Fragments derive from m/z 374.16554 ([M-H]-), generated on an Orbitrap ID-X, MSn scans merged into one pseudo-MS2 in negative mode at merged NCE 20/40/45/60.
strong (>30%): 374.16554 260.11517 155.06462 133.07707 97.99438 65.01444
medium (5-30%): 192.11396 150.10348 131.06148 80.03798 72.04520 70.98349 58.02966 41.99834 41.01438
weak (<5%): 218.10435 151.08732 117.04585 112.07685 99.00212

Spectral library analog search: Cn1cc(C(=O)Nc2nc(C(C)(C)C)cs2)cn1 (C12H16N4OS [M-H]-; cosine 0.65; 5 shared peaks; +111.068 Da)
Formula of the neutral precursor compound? C18H25N5O2S
Translate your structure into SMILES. CC(=O)NCC1CCn2ncc(C(=O)Nc3ncc(C(C)(C)C)s3)c2C1
